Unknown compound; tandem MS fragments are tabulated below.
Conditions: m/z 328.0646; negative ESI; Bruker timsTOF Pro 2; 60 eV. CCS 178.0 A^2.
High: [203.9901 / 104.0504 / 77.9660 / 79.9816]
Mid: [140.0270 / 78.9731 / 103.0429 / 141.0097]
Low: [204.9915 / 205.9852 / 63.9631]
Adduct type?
[M-H]-
Chemical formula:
C12H16ClN5O2S
Give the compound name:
3-chloro-N-{[5-(dimethylamino)-4H-1,2,4-triazol-3-yl]methyl}-4-methylbenzene-1-sulfonamide
Which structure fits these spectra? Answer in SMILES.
n1nc(CNS(=O)(=O)c2ccc(C)c(Cl)c2)[nH]c1N(C)C
